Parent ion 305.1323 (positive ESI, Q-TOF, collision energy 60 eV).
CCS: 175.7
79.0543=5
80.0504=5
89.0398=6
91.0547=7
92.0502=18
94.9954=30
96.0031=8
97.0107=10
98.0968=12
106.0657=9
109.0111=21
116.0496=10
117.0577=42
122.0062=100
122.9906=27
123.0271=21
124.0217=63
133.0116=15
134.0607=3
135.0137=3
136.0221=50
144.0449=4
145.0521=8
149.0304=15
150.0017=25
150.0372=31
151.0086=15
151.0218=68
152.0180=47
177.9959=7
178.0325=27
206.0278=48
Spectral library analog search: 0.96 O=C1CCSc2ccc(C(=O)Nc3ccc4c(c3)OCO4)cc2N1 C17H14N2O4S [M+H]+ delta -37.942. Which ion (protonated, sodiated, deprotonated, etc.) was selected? [M+H]+. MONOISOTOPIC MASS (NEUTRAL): 304.1245. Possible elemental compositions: C11H23F2O5P (-0.3 ppm), C16H20N2O2S (+1.6 ppm), C15H22ClFO3 (+2.9 ppm), C21H17FO (-4.3 ppm); 42 CHNOPSFCl formulas within 10 ppm. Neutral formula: C16H20N2O2S. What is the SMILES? O=C1CCSc2ccc(C(=O)N3CCCCCC3)cc2N1.
